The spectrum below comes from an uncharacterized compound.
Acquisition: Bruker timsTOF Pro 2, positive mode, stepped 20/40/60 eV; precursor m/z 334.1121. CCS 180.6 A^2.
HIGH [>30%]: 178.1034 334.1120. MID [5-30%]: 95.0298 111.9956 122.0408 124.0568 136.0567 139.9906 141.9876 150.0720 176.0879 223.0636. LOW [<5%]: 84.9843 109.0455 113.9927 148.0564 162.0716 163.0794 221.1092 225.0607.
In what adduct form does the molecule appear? [M+H]+. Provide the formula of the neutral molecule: C17H17ClFN3O. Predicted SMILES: C1(NC(=O)c2ccncc2Cl)CCCN(c2ccccc2F)C1.
